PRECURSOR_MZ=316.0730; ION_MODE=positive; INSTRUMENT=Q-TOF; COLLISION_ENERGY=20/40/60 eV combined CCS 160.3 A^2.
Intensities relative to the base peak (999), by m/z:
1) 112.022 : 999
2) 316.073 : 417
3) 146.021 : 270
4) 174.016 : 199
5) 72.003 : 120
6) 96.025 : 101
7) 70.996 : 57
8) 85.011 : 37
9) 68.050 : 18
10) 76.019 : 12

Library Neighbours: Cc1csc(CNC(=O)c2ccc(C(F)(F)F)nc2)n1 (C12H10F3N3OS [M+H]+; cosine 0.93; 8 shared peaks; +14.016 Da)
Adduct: [M+H]+
Candidate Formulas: C13H12F3N3OS (+1.3 ppm), C12H14ClF4NO2 (+2.6 ppm), C10H20Cl2N3O2P (-4.1 ppm), C10H19ClFN3OS2 (+4.8 ppm), C7H15ClFN7O2S (-7.4 ppm); 65 CHNOPSFCl formulas within 10 ppm
Formula: C13H12F3N3OS
Groups: amide, pyridine, thiazole, trifluoromethyl
Smiles: Cc1csc(CN(C)C(=O)c2cccnc2C(F)(F)F)n1
Name: N-methyl-N-[(4-methyl-1,3-thiazol-2-yl)methyl]-2-(trifluoromethyl)pyridine-3-carboxamide
